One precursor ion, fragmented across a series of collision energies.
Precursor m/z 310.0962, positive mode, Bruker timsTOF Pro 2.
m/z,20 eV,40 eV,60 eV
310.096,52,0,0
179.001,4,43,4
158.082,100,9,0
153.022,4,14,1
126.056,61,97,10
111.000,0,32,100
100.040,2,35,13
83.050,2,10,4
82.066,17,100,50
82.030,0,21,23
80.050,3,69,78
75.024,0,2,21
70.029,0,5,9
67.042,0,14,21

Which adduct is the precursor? [M+H]+. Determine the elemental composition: C14H16ClN3O3. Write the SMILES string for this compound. COC1CC(CO)N(c2nc(-c3cccc(Cl)c3)no2)C1.
